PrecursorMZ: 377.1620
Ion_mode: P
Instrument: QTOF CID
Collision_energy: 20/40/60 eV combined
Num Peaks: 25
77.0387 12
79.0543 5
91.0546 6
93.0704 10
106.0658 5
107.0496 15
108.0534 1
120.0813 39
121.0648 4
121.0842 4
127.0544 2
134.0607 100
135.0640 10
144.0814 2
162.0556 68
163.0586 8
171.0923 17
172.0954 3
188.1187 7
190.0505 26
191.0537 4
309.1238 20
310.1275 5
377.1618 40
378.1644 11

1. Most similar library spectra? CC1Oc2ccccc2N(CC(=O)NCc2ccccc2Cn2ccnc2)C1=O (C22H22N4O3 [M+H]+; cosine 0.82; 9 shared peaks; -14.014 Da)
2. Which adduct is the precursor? [M+H]+
3. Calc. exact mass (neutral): 376.1535
4. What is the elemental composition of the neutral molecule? C21H20N4O3
5. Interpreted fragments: 309.1238 C18H17N2O3+, 190.0505 C10H8NO3+, 171.0923 C11H11N2+, 162.0556 C9H8NO2+, 134.0607 C8H8NO+, 120.0813 C8H10N+, 107.0496 C7H7O+, 77.0387 C6H5+
6. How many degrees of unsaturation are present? 14
7. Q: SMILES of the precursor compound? n1cccn1Cc1ccccc1CNC(=O)CN1C(=O)COc2ccccc21
